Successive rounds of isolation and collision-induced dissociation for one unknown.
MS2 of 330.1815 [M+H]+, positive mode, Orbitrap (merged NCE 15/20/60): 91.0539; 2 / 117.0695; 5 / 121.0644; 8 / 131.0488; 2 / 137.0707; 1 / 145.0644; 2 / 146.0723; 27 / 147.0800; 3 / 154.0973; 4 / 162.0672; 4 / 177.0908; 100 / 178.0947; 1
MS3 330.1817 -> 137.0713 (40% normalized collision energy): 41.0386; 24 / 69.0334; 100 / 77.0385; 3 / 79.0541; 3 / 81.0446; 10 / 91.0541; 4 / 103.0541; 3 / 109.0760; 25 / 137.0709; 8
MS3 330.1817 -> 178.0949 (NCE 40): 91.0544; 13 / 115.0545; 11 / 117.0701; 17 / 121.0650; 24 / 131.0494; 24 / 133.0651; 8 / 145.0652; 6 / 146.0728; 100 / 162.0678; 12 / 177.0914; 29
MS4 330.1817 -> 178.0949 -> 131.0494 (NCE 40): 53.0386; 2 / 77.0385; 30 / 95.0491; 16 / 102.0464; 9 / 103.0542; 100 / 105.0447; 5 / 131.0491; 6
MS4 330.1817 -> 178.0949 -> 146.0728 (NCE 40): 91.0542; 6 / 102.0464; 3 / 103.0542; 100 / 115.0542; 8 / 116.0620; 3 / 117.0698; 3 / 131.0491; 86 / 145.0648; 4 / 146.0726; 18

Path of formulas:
C18H24N3O3+ -(C11H15NO2)-> C7H9N2O+
Formula: C18H23N3O3. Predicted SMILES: COc1cc2c(cc1OC)C(NC(=O)CCCn1cccn1)CC2.
